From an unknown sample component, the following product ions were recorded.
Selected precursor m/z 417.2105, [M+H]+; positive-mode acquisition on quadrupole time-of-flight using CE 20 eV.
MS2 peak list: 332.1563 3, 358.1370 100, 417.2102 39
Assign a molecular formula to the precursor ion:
C22H27F2N4O2+
Which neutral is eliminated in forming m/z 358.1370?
C3H9N
Based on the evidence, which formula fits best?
C22H26F2N4O2
Count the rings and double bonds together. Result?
11
What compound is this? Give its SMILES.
Fc1cccc(F)c1C1CC1C(=O)NCC1CCn2ncc(C(=O)NC(C)C)c2C1
